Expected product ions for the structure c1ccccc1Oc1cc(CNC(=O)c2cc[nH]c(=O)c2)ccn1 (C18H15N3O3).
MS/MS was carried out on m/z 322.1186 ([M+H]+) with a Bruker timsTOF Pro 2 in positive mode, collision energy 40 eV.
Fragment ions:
66.0338:6[C4H4N+] 94.0288:48[C5H4NO+] 122.0237:100[C6H4NO2+] 129.0695:7 156.0810:60[C11H10N+] 172.0760:13[C11H10NO+] 184.0755:13[C12H10NO+] 185.0836:20[C12H11NO+] 199.0872:25[C12H11N2O+] 200.0920:15 227.0808:5[C13H11N2O2+] 322.1186:26[C18H16N3O3+]
